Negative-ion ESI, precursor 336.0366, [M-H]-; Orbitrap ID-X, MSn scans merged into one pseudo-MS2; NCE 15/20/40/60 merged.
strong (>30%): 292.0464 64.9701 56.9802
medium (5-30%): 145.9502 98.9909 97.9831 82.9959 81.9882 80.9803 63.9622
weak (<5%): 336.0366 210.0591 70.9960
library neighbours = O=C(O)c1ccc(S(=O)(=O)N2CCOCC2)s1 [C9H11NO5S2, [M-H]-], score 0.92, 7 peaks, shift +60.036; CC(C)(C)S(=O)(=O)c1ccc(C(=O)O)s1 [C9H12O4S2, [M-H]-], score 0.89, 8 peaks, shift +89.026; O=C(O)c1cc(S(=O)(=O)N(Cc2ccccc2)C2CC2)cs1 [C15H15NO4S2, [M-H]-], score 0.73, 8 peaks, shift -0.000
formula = C15H15NO4S2
precursor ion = C15H14NO4S2-
fragments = 292.0464 C14H14NO2S2-; 98.9909 C4H3OS-; 97.9831 C4H2OS-; 82.9959 C4H3S-; 81.9882 C4H2S-; 80.9803 C4HS-; 64.9701 HO2S-; 63.9622 O2S-
smiles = c1ccc(C2CCCN2S(=O)(=O)c2ccc(C(=O)O)s2)cc1
